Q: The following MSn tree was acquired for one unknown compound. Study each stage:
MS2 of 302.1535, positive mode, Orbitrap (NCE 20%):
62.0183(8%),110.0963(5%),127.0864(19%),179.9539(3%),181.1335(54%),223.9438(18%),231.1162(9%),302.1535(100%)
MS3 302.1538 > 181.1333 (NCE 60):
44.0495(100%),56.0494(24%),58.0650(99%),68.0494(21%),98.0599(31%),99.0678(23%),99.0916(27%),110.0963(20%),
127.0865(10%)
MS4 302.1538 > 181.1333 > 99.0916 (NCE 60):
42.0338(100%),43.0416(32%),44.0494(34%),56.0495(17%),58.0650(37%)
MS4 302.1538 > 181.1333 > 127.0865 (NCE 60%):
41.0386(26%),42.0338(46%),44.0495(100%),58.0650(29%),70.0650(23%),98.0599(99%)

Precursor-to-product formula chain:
C13H24N3O3S+ -(C3H7NO2S)-> C10H17N2O+ -(C5H6O)-> C5H11N2+
C13H24N3O3S+ -(C3H7NO2S)-> C10H17N2O+ -(C4H6)-> C6H11N2O+
The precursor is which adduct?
[M+H]+
Assigned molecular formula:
C13H23N3O3S
Predicted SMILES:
CN1CCC(N2CCC(NS(=O)(=O)C3CC3)CC2)C1=O
